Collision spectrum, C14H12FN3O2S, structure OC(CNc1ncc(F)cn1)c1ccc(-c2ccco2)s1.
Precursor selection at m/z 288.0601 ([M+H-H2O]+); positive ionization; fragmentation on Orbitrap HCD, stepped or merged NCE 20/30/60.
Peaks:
Intense: [147.026 [C9H7S+] / 175.021 [C10H7OS+] / 259.034 / 288.060 [C14H11FN3OS+]]
Moderate: [103.054 / 114.046 [C4H5FN3+] / 115.030 / 131.049 / 226.078 / 254.072 / 255.080]
Faint: [158.060 / 159.068 / 163.021 [C9H7OS+] / 165.037 [C9H9OS+] / 270.050 [C14H9FN3S+]]
